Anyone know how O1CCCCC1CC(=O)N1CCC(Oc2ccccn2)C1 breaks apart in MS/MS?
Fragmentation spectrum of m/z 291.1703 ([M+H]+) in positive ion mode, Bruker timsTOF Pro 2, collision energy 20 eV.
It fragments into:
```
291.171(100%)
196.134(74%)
70.066(30%)
165.103(25%)
148.076(13%)
96.045(8%)
85.065(6%)
127.076(4%)
112.076(2%)
```
